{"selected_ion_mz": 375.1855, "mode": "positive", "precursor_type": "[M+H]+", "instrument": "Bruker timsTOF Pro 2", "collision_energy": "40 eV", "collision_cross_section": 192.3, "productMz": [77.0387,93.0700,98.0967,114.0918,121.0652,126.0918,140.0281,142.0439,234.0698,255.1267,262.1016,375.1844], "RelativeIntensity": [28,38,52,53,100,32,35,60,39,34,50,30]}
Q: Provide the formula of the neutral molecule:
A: C19H26N4O2S
Q: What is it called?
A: 1-({4-ethyl-5-[(2-phenoxyethyl)sulfanyl]-4H-1,2,4-triazol-3-yl}methyl)azepan-2-one
Q: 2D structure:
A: CCn1c(CN2CCCCCC2=O)nnc1SCCOc1ccccc1
